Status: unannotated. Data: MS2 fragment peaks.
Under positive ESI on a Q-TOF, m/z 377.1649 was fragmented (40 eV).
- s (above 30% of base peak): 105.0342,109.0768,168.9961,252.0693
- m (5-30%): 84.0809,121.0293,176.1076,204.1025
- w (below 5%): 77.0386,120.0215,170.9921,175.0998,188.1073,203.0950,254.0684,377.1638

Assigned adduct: [M+H]+. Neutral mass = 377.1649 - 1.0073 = 376.1576 Da.
Of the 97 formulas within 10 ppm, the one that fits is C18H24N4O3S (+1.9 ppm, RDBE 9).
Fragments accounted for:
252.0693 C12H14NO3S+, loss of C6H11N3
168.9961 C7H5O3S+, loss of C11H20N4
109.0768 C6H9N2+, loss of C12H16N2O3S
105.0342 C7H5O+, loss of C11H20N4O2S; benzoyl
84.0809 C5H10N+, loss of C13H15N3O3S; tetrahydropyridinium (piperidine type)
Portions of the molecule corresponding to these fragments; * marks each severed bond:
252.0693 *C(=O)c1cccc(S(=O)(=O)N2CCCCC2)c1
168.9961 *C(=O)c1cccc(S(*)(=O)=O)c1
109.0768 *CCc1ccnn1C
105.0342 *C(=O)c1cccc(*)c1
The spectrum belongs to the C18H24N4O3S compound Cn1nccc1CCNC(=O)c1cccc(S(=O)(=O)N2CCCCC2)c1.
